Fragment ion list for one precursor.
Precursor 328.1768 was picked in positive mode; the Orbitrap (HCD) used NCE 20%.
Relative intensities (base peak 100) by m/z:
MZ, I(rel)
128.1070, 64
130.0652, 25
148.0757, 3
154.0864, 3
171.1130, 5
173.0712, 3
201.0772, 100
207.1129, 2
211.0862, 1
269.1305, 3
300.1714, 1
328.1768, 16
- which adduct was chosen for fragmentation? [M+H]+
- Top-ranked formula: C17H21N5O2
- Please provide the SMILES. O=C(NCc1cn(-c2ccccc2)nn1)N1CCC2(CCOC2)C1
